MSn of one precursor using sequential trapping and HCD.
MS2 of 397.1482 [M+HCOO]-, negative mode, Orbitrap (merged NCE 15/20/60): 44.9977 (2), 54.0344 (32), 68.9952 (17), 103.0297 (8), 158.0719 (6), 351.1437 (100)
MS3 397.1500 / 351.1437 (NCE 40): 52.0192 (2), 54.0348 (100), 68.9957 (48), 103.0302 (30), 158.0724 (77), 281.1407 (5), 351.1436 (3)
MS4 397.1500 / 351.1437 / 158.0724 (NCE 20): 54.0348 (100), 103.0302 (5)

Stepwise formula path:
C18H20F3N4O3-, minus CH2O2 gives C17H18F3N4O-, minus C8H10F3NO gives C9H8N3-
Which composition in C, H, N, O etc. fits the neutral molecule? C17H19F3N4O. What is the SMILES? N(C(=O)c1cc(-c2cccnc2)nn1C)C1(C(F)(F)F)CCCCC1.
